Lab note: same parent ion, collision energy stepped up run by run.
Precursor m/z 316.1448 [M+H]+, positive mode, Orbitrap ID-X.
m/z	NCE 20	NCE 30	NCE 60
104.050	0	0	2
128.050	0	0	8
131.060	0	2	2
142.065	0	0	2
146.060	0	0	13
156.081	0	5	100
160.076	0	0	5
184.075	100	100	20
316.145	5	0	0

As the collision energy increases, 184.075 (C12H10NO+) gives way to 156.081 (C11H10N+) as the dominant ion.
1. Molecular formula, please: C20H17N3O
2. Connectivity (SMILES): O=C(CCc1ccc2ccccc2n1)Nc1cccc2cc[nH]c12
3. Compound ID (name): N-(1H-indol-7-yl)-3-(quinolin-2-yl)propanamide
